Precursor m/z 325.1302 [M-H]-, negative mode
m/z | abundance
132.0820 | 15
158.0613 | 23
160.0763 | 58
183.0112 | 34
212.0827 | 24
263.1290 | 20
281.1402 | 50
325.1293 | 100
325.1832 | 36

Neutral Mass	326.1379
Candidate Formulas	C15H20F2N4S (-0.6 ppm), C13H22F3N2O2P (+1.2 ppm), C17H18N4O3 (-1.3 ppm), C10H18N10OS (-3.4 ppm); 25 CHNOPSFCl formulas within 5 ppm
Formula	C17H18N4O3
Fragments	281.1402 C16H17N4O-, 263.1290 C16H15N4-, 212.0827 C12H10N3O-, 160.0763 C10H10NO-, 158.0613 C10H8NO-
Groups	carboxylic acid; ketone; pyridine; piperidine; pyrimidine
Smiles	Cc1cc(C(=O)O)nc(N2CCCC(C(=O)c3ccccn3)C2)n1
Instrument	Orbitrap ID-X, MSn scans merged into one pseudo-MS2
Collision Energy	stepped or merged NCE 20/30/40/60
